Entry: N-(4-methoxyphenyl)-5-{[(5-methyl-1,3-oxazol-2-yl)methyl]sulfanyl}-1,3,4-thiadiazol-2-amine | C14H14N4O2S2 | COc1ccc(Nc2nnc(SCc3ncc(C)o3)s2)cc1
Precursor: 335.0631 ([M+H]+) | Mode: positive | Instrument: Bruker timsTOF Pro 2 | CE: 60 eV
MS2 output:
95.0501 (6), 96.0456 (100), 105.0456 (2), 108.0483 (20), 122.0608 (29), 128.0176 (3), 133.0406 (16), 138.0257 (2), 140.0299 (2), 147.0561 (3), 148.0636 (11), 166.0200 (3)
CCS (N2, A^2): 178.0
